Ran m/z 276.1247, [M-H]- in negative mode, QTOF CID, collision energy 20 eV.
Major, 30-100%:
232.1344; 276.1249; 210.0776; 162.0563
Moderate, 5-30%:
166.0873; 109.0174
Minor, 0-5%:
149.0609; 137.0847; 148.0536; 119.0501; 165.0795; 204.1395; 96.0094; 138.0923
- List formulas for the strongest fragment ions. 232.1344 C14H18NO2-, 210.0776 C10H12NO4-, 162.0563 C9H8NO2-
- What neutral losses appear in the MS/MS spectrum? CO2 (carbon dioxide) to 232.1344
- Neutral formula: C15H19NO4
- Note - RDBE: 7
- Which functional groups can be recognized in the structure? carboxylic acid; imide
- What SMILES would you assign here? CC(C)CC(C(=O)O)N1C(=O)C2C3C=CC(C3)C2C1=O
